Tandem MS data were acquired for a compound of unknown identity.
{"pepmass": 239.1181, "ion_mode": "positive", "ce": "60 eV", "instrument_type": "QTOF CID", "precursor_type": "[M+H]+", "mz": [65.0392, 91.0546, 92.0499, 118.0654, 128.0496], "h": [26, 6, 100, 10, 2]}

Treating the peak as [M+H]+ leaves a neutral of 239.1181 - 1.0073 = 238.1108 Da.
Even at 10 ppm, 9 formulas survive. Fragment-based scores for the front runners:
C15H14N2O +0.9 ppm, 100%
C12H15FN2O2 -3.9 ppm, 98%
C13H19O2P -6.1 ppm, 22%
C14H19ClO -6.8 ppm, 22%
C8H11FN8 +7.4 ppm, 100%
Coverage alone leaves C15H14N2O and C8H11FN8 tied. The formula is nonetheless C15H14N2O (+0.9 ppm, RDBE 10).
Proposed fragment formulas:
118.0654 C8H8N+, loss of C7H7NO
92.0499 C6H6N+, loss of C9H9NO
91.0546 C7H7+, loss of C8H8N2O; benzyl/tropylium
Conclusion: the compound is Cc1cccc(C(=O)N2CCc3ccccc32)n1, formula C15H14N2O.
